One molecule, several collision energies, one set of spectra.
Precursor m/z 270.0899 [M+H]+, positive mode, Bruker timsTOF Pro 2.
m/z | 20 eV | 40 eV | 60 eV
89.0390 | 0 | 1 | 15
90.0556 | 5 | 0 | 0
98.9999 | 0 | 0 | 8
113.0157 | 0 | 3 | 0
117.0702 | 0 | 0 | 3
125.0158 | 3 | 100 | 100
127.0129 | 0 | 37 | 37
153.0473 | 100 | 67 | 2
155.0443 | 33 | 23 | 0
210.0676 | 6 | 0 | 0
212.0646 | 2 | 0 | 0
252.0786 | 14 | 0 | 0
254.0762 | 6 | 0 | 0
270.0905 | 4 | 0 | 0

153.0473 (C9H10Cl+) dominates at low energy and 125.0158 (C7H6Cl+) at high energy.
Question: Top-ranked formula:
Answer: C13H16ClNO3
Question: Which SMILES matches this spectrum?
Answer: CC(C)(C(=O)NCCC(=O)O)c1cccc(Cl)c1
